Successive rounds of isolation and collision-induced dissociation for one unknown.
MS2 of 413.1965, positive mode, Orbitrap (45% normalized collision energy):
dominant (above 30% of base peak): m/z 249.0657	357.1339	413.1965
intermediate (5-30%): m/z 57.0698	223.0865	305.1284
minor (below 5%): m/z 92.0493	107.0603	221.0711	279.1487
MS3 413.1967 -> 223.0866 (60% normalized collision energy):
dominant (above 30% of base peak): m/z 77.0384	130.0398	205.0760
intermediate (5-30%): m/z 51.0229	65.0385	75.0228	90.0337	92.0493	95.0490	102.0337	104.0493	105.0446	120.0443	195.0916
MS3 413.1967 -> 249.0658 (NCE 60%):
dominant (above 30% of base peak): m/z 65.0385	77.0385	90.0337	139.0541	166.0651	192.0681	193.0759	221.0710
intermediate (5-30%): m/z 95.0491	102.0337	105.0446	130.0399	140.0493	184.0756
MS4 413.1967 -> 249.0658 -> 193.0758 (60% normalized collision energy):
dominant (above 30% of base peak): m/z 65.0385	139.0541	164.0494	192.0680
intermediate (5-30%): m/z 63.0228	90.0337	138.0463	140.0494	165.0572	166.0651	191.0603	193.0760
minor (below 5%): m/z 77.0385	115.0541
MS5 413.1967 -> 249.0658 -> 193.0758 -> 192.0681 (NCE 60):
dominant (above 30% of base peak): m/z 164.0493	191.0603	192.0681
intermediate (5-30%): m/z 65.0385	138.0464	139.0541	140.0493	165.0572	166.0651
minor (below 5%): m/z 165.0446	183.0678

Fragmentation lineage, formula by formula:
C25H25N4O2+ -(C11H14N2O)-> C14H11N2O+
C25H25N4O2+ -(C10H16N2)-> C15H9N2O2+ -(C2O2)-> C13H9N2+ -(H)-> C13H8N2+
1. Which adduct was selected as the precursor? [M+H]+
2. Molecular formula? C25H24N4O2
3. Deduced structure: c1cc(-c2nc3ccccc3n(CC(C)C)c2=O)ccc1C(=O)NCc1ccncc1
4. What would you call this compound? 4-[4-(2-METHYLPROPYL)-3-OXO-3,4-DIHYDROQUINOXALIN-2-YL]-N-[(PYRIDIN-4-YL)METHYL]BENZAMIDE
